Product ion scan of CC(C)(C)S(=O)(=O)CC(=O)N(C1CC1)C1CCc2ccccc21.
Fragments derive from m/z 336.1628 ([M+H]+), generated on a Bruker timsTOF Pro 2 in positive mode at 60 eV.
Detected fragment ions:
84.0458 54
91.0549 207
98.0608 96
115.0553 483
117.0707 999
CCS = 178.1
